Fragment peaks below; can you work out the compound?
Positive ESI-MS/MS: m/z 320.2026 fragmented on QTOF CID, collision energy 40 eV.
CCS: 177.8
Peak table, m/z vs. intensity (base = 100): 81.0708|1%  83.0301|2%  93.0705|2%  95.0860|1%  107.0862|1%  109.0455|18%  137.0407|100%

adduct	[M+H]+
neutral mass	319.1948
precursor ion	C19H27FNO2+
fragments	137.0407 C8H6FO+; 109.0455 C7H6F+
diagnostic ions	109.0455 = fluorobenzyl
formula	C19H26FNO2
rdbe	7
groups	amide; alcohol; benzene ring; pyrrolidine; aryl fluoride
smiles	C1CC(O)C(C2CCCN2C(=O)c2ccc(C)c(F)c2)CC1C
